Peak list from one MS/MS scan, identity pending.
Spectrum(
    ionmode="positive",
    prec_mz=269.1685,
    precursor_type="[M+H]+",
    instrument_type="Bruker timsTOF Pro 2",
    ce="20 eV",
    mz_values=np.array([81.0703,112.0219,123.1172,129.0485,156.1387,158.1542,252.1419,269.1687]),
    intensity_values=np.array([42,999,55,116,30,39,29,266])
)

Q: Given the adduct [M+H]+, what is the neutral mass? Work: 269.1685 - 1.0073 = 268.1612 Da.
Even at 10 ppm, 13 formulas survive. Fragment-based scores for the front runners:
C14H24N2OS +1.1 ppm, 100%
C9H19F3N6 -4.1 ppm, 7%
C19H21F -5.6 ppm, 7%
C7H21FN8S +6.8 ppm, 12%
C14H21FN2O2 +9.4 ppm, 13%
With C14H24N2OS, the peak at m/z 112.0219 becomes C5H6NS+; with C14H21FN2O2 it stays unassigned.
Result: C14H24N2OS explains the most MS/MS signal at +1.1 ppm, RDBE 4.
What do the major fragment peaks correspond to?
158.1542 C9H20NO+, loss of C5H5NS
129.0485 C5H9N2S+, loss of C9H16O
123.1172 C9H15+, loss of C5H10N2OS
112.0219 C5H6NS+, loss of C9H19NO
81.0703 C6H9+, loss of C8H16N2OS
Everything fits Cc1ncsc1CNC1CCCCC1CCCO, a C14H24N2OS molecule.
